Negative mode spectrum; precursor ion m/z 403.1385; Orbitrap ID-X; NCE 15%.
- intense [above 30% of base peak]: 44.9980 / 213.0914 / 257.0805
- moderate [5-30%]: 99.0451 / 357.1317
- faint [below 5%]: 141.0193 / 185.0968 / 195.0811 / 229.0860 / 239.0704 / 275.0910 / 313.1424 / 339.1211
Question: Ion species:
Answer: [M+HCOO]-
Question: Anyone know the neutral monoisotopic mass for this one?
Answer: 358.1416
Question: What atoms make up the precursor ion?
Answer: C21H23O8-
Question: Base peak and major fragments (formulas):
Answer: 357.1317 C20H21O6-, 313.1424 C19H21O4-, 275.0910 C15H15O5-, 257.0805 C15H13O4-, 213.0914 C14H13O2-, 185.0968 C13H13O-, 99.0451 C5H7O2-, 44.9980 CHO2-
Question: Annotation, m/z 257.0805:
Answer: C15H13O4-
Question: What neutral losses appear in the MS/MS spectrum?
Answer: CH2O2 (formic acid from the adduct) to 357.1317
Question: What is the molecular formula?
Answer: C20H22O6
Question: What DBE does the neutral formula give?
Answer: 10
Question: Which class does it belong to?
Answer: Fatty acid esters
Question: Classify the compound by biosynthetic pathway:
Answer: Terpenoids > Sesquiterpenoids > Guaiane sesquiterpenoids
Question: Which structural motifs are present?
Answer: ester, lactone, ketone, alcohol
Question: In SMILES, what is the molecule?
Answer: C=C1C(=O)OC2C3C(C)=CC(=O)C3=C(C)C(OC(=O)C(C)=CC)C(O)C12
Question: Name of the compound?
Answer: Deoxypumilin
Question: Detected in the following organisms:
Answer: Blainvillea acmella
